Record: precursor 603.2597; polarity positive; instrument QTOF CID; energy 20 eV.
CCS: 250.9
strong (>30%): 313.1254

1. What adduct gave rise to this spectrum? [2M+Na]+
2. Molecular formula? C12H17F3N4O
